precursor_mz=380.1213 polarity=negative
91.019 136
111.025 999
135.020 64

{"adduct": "[M-H]-", "formula": "C18H18F3N3O3", "fragments": "135.020 C6H3N2O2-, 111.025 C6H4FO-, 91.019 C6H3O-", "groups": "urea, benzene ring, pyridine, pyrrolidine, aryl fluoride", "smiles": "c1(F)cccc(OC2CCN(C(=O)Nc3cccnc3OCC(F)F)C2)c1", "instrument": "Bruker timsTOF Pro 2", "collision_energy": "60 eV", "ccs": "191.3"}
